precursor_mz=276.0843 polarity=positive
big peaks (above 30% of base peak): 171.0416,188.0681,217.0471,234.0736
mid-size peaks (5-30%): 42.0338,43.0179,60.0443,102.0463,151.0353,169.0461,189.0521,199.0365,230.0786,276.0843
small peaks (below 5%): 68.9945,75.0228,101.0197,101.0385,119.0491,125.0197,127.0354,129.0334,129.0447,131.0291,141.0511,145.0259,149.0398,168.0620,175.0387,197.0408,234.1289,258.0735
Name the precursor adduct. [M+H]+
Exact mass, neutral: 275.0769
Formulas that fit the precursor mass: C12H12F3NO3 (+0.3 ppm), C6H13F3N5O2P (+4.1 ppm), C9H19ClFNO3S (+4.4 ppm); 18 CHNOPSFCl formulas within 5 ppm
Molecular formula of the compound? C12H12F3NO3
Give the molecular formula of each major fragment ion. 234.0736 C10H11F3NO2+, 217.0471 C10H8F3O2+, 188.0681 C9H9F3N+, 171.0416 C9H6F3+, 60.0443 C2H6NO+
Detected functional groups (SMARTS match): carboxylic acid; amide; benzene ring; trifluoromethyl
Structure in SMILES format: CC(=O)NC(C)(C(=O)O)c1cccc(C(F)(F)F)c1
MS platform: Orbitrap ID-X, MSn scans merged into one pseudo-MS2
CE: stepped or merged NCE 15/20/40/60
